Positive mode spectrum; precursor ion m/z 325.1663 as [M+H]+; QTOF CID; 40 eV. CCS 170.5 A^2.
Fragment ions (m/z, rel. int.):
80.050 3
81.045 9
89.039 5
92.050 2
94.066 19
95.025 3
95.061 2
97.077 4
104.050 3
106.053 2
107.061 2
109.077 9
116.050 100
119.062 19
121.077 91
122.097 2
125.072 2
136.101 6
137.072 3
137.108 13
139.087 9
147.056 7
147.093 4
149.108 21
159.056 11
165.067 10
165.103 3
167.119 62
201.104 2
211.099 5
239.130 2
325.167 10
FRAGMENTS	167.119 C9H15N2O+, 159.056 C9H7N2O+, 149.108 C9H13N2+, 137.108 C8H13N2+, 121.077 C7H9N2+, 119.062 C7H7N2+, 116.050 C8H6N+, 94.066 C6H8N+
FORMULA	C18H20N4O2
SMILES	CCn1nccc1C1OCCC1C(=O)NCc1cccc(C#N)c1
NAME	(2R,3R)-N-[(3-cyanophenyl)methyl]-2-(1-ethyl-1H-pyrazol-5-yl)oxolane-3-carboxamide
